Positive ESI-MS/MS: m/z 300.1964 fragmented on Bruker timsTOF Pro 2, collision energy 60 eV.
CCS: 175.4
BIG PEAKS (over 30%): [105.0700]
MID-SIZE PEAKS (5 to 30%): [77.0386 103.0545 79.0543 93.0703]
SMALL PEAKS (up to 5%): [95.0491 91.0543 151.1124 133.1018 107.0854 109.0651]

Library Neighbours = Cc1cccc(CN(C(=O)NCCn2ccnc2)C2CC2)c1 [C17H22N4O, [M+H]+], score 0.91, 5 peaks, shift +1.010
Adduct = [M+H]+
Candidate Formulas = C14H28F3NS (-1.1 ppm), C19H25NO2 (+2.0 ppm), C9H23F2N7O2 (+3.3 ppm), C12H22FN7O (+7.1 ppm); 13 CHNOPSFCl formulas within 10 ppm
Formula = C19H25NO2
Fragments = 105.0700 C8H9+; 103.0545 C8H7+; 93.0703 C7H9+; 79.0543 C6H7+; 77.0386 C6H5+
Smiles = Cc1ccccc1CNC(=O)C12CC3CC(CC(O)(C3)C1)C2
